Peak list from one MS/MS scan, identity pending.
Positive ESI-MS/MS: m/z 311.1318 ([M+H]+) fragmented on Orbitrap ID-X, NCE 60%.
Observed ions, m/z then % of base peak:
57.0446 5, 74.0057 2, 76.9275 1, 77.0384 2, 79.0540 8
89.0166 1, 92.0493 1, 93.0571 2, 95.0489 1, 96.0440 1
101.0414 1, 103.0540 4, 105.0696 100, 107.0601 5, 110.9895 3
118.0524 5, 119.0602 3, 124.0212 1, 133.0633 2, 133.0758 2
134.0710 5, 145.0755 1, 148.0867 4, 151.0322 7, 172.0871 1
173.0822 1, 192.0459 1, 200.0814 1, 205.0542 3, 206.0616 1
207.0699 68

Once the [M+H]+ adduct is accounted for, M = 311.1318 - 1.0073 = 310.1245 Da.
19 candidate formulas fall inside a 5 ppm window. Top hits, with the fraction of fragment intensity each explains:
C17H18N4S -2.2 ppm, 97%
C11H17F3N4O3 -2.4 ppm, 82%
C18H24Cl2 -3.2 ppm, 77%
C12H21F2N2O3P -4.1 ppm, 82%
Top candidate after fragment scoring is C17H18N4S at -2.2 ppm with RDBE 11.
Candidate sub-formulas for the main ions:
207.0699 C9H11N4S+, loss of C8H8
205.0542 C9H9N4S+, loss of C8H10
105.0696 C8H9+, loss of C9H10N4S
103.0540 C8H7+, loss of C9H12N4S
79.0540 C6H7+, loss of C11H12N4S
Fragments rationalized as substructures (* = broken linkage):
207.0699 *Sc1nnc(-c2ccc(N)cc2)n1C
205.0542 *Sc1nnc(-c2ccc(N)cc2)n1C
105.0696 *Cc1ccc(C)cc1
103.0540 *Cc1ccc(C)cc1
Name: 4-{4-methyl-5-[(4-methylbenzyl)sulfanyl]-4H-1,2,4-triazol-3-yl}aniline; Formula: C17H18N4S; SMILES: n1nc(-c2ccc(N)cc2)n(C)c1SCc1ccc(C)cc1
Exact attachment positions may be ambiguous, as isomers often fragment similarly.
